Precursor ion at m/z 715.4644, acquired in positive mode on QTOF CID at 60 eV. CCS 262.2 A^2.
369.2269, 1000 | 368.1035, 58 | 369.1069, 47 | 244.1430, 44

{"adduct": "[2M+Na]+", "formula": "C19H30N4O2", "groups": "amide, urea, piperazine", "smiles": "C1CN(C(=O)c2cccn2C(C)C)CCN1C(=O)NC1CCCCC1"}
